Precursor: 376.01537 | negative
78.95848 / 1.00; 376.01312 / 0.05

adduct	[M-H]-
neutral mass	377.0220
candidate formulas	C17H5ClFN7O (-0.4 ppm), C10H13F2NO10S (-0.5 ppm), C11H13Cl2N7O2S (-0.5 ppm), C17H13ClNO5P (+1.7 ppm), C19H9Cl2N5 (-2.3 ppm); 84 CHNOPSFCl formulas within 5 ppm
formula	C17H13ClNO5P
fragments	78.95848 O3P-
class	Naphthalenes / Naphthalenecarboxylic acids and derivatives
smiles	O=C(Nc1ccc(Cl)cc1)c1cc2ccccc2cc1OP(=O)(O)O
name	Naphthol AS-E phosphate
instrument	Orbitrap ID-X
collision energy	stepped or merged NCE 20/30/60
